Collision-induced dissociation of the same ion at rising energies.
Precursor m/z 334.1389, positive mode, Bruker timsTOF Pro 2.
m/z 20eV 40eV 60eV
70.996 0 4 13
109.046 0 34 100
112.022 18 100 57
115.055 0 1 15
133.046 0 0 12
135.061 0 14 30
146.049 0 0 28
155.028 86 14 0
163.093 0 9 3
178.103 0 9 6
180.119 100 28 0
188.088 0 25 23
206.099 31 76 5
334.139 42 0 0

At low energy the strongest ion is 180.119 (C11H15FN+), but at high energy 109.046 (C7H6F+) outgrows it.
Ionization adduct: [M+H]+
Elemental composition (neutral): C17H20FN3OS
Give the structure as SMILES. c1(CC2CCCN2C(=O)NCc2csc(C)n2)cccc(F)c1
